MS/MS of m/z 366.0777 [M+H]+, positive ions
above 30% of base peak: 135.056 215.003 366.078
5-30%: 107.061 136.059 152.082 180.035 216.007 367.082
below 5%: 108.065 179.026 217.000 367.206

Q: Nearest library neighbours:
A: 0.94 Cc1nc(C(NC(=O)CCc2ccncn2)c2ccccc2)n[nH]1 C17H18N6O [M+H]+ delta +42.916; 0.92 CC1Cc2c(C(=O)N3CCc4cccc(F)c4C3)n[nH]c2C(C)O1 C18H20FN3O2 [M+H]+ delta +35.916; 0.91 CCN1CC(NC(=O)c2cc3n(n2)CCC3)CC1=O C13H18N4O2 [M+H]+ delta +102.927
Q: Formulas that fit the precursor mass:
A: C9H16F4N5O2PS (+1.6 ppm), C13H20NO7PS (+1.7 ppm), C17H17Cl2N3O2 (+1.8 ppm); 129 CHNOPSFCl formulas within 10 ppm
Q: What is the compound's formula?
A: C17H17Cl2N3O2
Q: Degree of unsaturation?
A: 10
Q: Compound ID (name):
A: N-(8,9-dichloro-2,3,4,5-tetrahydro-1-benzoxepin-5-yl)-3-(pyrimidin-4-yl)propanamide
Q: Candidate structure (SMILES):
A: O=C(CCc1ccncn1)NC1CCCOc2c1ccc(Cl)c2Cl
Q: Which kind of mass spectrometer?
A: Bruker timsTOF Pro 2
Q: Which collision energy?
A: 20 eV
Q: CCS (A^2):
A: 186.1
